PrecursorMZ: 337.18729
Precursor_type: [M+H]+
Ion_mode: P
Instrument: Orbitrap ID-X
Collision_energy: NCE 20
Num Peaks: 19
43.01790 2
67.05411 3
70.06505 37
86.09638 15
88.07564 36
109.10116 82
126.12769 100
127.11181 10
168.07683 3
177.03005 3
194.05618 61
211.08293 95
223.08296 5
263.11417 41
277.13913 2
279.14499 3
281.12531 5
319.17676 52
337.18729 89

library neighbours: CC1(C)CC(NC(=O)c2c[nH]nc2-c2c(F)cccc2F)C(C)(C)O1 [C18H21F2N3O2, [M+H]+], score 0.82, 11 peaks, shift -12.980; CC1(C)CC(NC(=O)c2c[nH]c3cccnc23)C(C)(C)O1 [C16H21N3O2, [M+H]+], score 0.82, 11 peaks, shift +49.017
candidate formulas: C16H24N4O4 (+0.8 ppm), C14H26F2N4OS (+1.4 ppm), C16H32O3S2 (+2.2 ppm); 16 CHNOPSFCl formulas within 5 ppm
formula: C16H24N4O4
precursor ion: C16H25N4O4+
fragments: 319.17676 C16H23N4O3+, 263.11417 C12H15N4O3+, 211.08293 C8H11N4O3+, 194.05618 C8H8N3O3+, 126.12769 C8H16N+, 109.10116 C8H13+, 88.07564 C4H10NO+, 70.06505 C4H8N+
neutral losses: H2O (water) to 319.17676
smiles: COc1ncc(NC(=O)NC2CC(C)(C)OC2(C)C)cc1C(N)=O
